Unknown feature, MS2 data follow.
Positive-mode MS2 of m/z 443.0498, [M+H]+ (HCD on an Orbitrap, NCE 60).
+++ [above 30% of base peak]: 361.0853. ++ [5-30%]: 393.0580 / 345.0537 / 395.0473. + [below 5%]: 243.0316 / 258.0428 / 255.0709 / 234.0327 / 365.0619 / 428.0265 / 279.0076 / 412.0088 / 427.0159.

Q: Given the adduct [M+H]+, what is the neutral mass? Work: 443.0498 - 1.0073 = 442.0425 Da.
The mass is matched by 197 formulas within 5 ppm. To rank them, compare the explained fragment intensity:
C15H13F2N6O4PS +0.1 ppm, 99%
C18H19ClN2O5S2 +0.3 ppm, 99%
C17H19N2O6PS2 +0.7 ppm, 99%
C21H16Cl2N4OS +0.8 ppm, 99%
C18H19ClN2O5S2 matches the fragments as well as C21H16Cl2N4OS; still, the formula is C21H16Cl2N4OS (+0.8 ppm, RDBE 15).
Top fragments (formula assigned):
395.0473 C20H13Cl2N4O+, loss of methanethiol (CH4S)
393.0580 C20H14ClN4OS+, loss of CH3Cl
361.0853 C20H14ClN4O+, loss of CH3ClS
345.0537 C19H10ClN4O+, loss of C2H7ClS
Spectrum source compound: CSc1cccc(Nc2ncc3cc(-c4c(Cl)cccc4Cl)c(=O)n(C)c3n2)c1, C21H16Cl2N4OS.
